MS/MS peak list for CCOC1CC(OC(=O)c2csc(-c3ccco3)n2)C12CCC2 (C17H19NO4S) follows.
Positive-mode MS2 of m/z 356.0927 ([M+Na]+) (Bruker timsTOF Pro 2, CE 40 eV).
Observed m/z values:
<pre>
67.054:16% [C5H7+]
77.039:100% [C6H5+]
83.085:14% [C6H11+]
91.054:73% [C7H7+]
91.059:12%
93.069:81% [C7H9+]
173.999:30% [C7H5NNaOS+]
217.990:76% [C10H4NO3S+]
</pre>
